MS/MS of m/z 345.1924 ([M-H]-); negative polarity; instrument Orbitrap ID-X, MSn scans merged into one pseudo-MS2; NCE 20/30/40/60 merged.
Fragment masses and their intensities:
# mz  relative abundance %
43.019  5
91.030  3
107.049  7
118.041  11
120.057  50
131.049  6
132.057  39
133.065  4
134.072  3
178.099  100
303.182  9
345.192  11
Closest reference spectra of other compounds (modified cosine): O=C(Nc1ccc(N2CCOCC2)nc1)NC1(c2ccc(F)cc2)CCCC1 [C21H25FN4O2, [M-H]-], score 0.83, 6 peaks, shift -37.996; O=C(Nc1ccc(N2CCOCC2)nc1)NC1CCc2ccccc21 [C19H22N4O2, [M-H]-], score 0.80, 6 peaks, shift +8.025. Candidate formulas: C14H30F3N2O2P (-0.1 ppm), C18H34O2S2 (-1.0 ppm), C11H23FN10O2 (+2.1 ppm), C18H26N4O3 (-2.4 ppm), C16H25F3N4O (+4.7 ppm); 15 CHNOPSFCl formulas within 5 ppm. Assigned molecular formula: C18H26N4O3. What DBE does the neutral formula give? 8. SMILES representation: n1cc(N2CCOCC2)ccc1NC(=O)C1(NC(C)=O)CCCCC1.
